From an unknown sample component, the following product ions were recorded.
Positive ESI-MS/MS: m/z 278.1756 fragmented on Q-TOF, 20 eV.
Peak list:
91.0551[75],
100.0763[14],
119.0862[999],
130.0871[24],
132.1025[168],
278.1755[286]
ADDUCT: [M+H]+
NEUTRAL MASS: 277.1678
FRAGMENTS: 132.1025 C6H14NO2+, 119.0862 C9H11+
FORMULA: C16H23NO3
RDBE: 6
SMILES: COC1CN(C(=O)C(C)(C)c2ccccc2)CC1OC
